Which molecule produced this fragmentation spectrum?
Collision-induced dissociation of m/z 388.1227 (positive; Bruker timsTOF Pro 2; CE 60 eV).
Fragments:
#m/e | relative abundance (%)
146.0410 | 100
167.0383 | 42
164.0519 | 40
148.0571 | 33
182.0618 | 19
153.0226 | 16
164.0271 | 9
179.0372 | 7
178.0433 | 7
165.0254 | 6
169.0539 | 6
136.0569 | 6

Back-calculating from [M+H]+, 388.1227 - 1.0073 yields a neutral mass of 387.1154 Da.
How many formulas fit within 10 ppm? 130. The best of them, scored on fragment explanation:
C20H19ClFN3O2 +1.1 ppm, 98%
C18H18FN5O2S -2.8 ppm, 100%
C18H15F2N5O3 +2.9 ppm, 100%
Fragments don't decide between C20H19ClFN3O2 and C18H15F2N5O3 here. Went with C20H19ClFN3O2 (+1.1 ppm, RDBE 12).
My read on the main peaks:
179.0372 C9H8ClN2+, loss of C11H12FNO2
164.0519 C9H7FNO+, loss of C11H13ClN2O
148.0571 C9H7FN+, loss of C11H13ClN2O2
146.0410 C9H5FN+, loss of C11H15ClN2O2
136.0569 C8H7FN+, loss of C12H13ClN2O2
Identified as CN1CCCN(C(=O)C2CC(=O)Nc3cc(F)ccc32)c2cc(Cl)ccc21 (molecular formula C20H19ClFN3O2).
